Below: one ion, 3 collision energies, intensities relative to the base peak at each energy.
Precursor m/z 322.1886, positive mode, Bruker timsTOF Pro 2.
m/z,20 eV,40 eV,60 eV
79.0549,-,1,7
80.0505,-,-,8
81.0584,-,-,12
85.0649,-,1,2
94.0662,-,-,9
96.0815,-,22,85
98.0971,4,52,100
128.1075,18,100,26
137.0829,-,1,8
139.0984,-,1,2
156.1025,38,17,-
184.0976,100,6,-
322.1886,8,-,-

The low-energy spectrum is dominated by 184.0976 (C9H14NO3+), the high-energy spectrum by 98.0971 (C6H12N+).
Q: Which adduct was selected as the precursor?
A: [M+H]+
Q: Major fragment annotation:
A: 184.0976 C9H14NO3+, 156.1025 C8H14NO2+, 128.1075 C7H14NO+, 98.0971 C6H12N+, 96.0815 C6H10N+, 81.0584 C5H7N+
Q: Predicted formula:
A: C15H23N5O3
Q: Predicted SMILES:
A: C1Cn2nc(C)nc2CN1C(=O)CN1CCCCC(OC)C1=O
